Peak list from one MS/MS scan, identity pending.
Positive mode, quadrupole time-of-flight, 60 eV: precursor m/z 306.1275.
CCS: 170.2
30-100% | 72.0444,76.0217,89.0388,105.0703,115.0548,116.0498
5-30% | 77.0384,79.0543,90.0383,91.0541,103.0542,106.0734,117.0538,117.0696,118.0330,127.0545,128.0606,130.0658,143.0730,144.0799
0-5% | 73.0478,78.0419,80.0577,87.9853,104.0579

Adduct [M+H]+ -> M = 306.1275 - 1.0073 = 305.1202 Da
At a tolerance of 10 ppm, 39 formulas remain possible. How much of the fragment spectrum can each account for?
C15H19N3O2S +1.4 ppm, 92%
C8H16FN9OS +6.5 ppm, 89%
C16H20NO3P +7.0 ppm, 83%
C15H16FN3O3 +8.7 ppm, 86%
Preferred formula C15H19N3O2S -- +1.4 ppm, RDBE 8, strongest fragment support.
Breaking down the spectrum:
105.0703 C8H9+, loss of C7H11N3O2S
103.0542 C8H7+, loss of C7H13N3O2S
91.0541 C7H7+, loss of C8H13N3O2S; benzyl/tropylium
90.0383 C3H8NS+, loss of C12H12N2O2
89.0388 C7H5+, loss of C8H15N3O2S
79.0543 C6H7+, loss of C9H13N3O2S
77.0384 C6H5+, loss of C9H15N3O2S; phenyl
76.0217 C2H6NS+, loss of C13H14N2O2
72.0444 C3H6NO+, loss of C12H14N2OS
Structural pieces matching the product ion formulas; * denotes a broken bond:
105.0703 *C(C)c1ccccc1
103.0542 *C(C)c1ccccc1
91.0541 *C(*)c1ccccc1
89.0388 *C(*)c1ccccc1
Result: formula C15H19N3O2S, SMILES n1nc(SCC(=O)N(C)C)oc1CC(C)c1ccccc1
